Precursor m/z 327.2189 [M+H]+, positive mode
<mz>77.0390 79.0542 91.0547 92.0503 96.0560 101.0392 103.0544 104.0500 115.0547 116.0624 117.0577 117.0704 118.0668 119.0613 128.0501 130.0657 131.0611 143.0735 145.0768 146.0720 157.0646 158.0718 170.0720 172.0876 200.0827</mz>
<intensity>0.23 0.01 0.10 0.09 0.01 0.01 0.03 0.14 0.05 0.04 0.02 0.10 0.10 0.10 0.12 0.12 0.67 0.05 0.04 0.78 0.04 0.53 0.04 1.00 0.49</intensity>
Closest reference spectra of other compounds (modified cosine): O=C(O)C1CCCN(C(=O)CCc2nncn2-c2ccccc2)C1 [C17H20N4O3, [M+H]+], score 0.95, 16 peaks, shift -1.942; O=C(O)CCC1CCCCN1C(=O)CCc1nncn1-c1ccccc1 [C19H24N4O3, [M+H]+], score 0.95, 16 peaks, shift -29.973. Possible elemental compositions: C17H31N2O2P (-2.1 ppm), C19H26N4O (+2.9 ppm), C18H30O5 (+7.0 ppm); 19 CHNOPSFCl formulas within 10 ppm. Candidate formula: C19H26N4O. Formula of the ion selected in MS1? C19H27N4O+. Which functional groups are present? amide, benzene ring. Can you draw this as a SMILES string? CCC1CCCCCN1C(=O)CCc1nncn1-c1ccccc1. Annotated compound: 1-(2-ethylazepan-1-yl)-3-(4-phenyl-4H-1,2,4-triazol-3-yl)propan-1-one. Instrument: Bruker timsTOF Pro 2. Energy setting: 60 eV. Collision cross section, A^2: 183.9.
